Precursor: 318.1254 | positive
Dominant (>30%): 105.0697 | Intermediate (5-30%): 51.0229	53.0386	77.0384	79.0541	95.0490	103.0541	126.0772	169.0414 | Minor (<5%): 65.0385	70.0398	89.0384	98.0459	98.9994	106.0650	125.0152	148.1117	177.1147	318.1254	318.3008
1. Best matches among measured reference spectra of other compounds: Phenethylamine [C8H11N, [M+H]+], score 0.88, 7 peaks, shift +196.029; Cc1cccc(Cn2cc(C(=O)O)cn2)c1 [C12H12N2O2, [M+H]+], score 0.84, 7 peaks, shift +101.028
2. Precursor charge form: [M+H]+
3. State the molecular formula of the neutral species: C18H20ClNO2
4. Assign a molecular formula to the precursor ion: C18H21ClNO2+
5. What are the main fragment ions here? 169.0414 C9H10ClO+; 105.0697 C8H9+; 103.0541 C8H7+; 79.0541 C6H7+; 77.0384 C6H5+
6. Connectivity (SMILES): Cc1ccc(CNC(=O)C(C)Oc2ccc(Cl)cc2C)cc1
7. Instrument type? Orbitrap ID-X, MSn scans merged into one pseudo-MS2
8. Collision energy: stepped or merged NCE 20/30/40/60
